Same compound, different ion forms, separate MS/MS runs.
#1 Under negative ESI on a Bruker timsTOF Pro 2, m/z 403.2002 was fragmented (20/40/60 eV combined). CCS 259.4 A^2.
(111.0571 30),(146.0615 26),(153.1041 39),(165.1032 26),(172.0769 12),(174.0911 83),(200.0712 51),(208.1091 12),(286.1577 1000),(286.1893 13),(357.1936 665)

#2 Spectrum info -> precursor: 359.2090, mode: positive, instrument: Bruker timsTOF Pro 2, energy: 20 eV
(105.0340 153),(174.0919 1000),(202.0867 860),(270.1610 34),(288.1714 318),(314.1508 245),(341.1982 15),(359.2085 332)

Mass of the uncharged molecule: 358.2020 from 403.2002 as [M+HCOO]-, 358.2017 from 359.2090 as [M+H]+.
Formula: C19H26N4O3
Fragments: from the [M+HCOO]- precursor, 357.1936 C19H25N4O3-, 286.1577 C16H20N3O2-, 200.0712 C12H10NO2-, 153.1041 C8H13N2O-, 111.0571 C5H7N2O-
Smiles: CCNC(=O)N1CCC(NC(=O)C2CCCN2C(=O)c2ccccc2)C1
